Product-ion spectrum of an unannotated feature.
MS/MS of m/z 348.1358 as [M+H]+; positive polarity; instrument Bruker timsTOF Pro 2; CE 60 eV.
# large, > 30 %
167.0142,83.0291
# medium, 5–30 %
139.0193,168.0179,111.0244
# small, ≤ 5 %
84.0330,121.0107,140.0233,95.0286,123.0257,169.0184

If [M+H]+ is correct, the neutral compound is 348.1358 - 1.0073 = 347.1285 Da.
Formula: C17H18FN3O4, +1.1 ppm, RDBE 10 (one of 73 candidates at 10 ppm).
Consistent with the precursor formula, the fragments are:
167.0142 C8H4FO3+, loss of C9H15N3O
139.0193 C7H4FO2+, loss of C10H15N3O2
111.0244 C6H4FO+, loss of C11H15N3O3
The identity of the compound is CC(C)C(NC(=O)c1ccc(C(=O)O)cc1F)c1nc(C2CC2)no1, formula C17H18FN3O4.
Note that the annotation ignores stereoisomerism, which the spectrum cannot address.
